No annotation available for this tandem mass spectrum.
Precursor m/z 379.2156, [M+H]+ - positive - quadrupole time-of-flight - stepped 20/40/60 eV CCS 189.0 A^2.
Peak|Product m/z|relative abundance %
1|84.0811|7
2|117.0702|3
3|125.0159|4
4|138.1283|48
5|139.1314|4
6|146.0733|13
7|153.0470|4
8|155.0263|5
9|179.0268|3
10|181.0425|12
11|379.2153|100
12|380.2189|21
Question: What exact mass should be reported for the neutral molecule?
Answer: 378.2074
Question: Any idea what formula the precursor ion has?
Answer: C21H32ClN2O2+
Question: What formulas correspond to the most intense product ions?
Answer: 181.0425 C10H10ClO+, 155.0263 C8H8ClO+, 153.0470 C9H10Cl+, 138.1283 C9H16N+, 84.0811 C5H10N+
Question: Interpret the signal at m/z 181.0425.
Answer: C10H10ClO+
Question: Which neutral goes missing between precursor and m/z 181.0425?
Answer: C11H22N2O
Question: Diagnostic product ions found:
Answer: 125.0159 = chlorobenzyl, 84.0811 = tetrahydropyridinium (piperidine type)
Question: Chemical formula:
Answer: C21H31ClN2O2
Question: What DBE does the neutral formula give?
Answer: 7
Question: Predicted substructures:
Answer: secondary amine, tertiary amine, benzene ring, piperidine, aryl chloride
Question: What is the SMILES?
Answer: Clc1ccc(OCC2CCCO2)c(CNC2CCN(CC3CC3)CC2)c1
Question: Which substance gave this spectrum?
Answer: N-({5-chloro-2-[(oxolan-2-yl)methoxy]phenyl}methyl)-1-(cyclopropylmethyl)piperidin-4-amine
